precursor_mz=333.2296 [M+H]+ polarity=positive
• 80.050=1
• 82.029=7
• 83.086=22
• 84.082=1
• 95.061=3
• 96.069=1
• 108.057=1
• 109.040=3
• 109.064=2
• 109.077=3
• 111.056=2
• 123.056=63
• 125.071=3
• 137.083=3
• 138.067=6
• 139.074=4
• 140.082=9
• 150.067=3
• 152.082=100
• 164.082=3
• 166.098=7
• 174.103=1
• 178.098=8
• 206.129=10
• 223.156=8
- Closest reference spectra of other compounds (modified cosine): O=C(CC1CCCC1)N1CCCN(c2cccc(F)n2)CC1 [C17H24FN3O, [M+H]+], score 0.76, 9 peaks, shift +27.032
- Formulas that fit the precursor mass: C15H29FN4O3 (-0.1 ppm), C16H33N2O3P (-1.7 ppm), C18H28N4O2 (+3.3 ppm); 14 CHNOPSFCl formulas within 10 ppm
- Composition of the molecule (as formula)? C18H28N4O2
- Which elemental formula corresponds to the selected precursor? C18H29N4O2+
- Annotate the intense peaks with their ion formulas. 206.129 C11H16N3O+, 152.082 C7H10N3O+, 140.082 C6H10N3O+, 123.056 C6H7N2O+, 83.086 C6H11+
- Assigned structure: COc1nc(C)cc(N2CCC(NC(=O)C3CCCCC3)CC2)n1
- Which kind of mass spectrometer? Bruker timsTOF Pro 2
- Energy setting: 60 eV
- Collision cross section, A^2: 190.3
